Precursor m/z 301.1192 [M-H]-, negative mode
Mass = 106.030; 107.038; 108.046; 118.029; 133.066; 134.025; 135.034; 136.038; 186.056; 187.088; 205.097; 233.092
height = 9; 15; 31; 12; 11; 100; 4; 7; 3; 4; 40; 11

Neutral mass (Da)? 302.1267. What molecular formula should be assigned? C16H18N2O4. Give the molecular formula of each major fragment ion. 233.092 C12H13N2O3-; 205.097 C11H13N2O2-; 136.038 C7H6NO2-; 134.025 C7H4NO2-; 118.029 C7H4NO-; 108.046 C6H6NO-; 107.038 C6H5NO-; 106.030 C6H4NO-. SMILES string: O=C(Nc1ccc2c(c1)OCO2)C1CCCN1C(=O)C1CC1. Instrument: Bruker timsTOF Pro 2. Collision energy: 40 eV. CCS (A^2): 175.1.
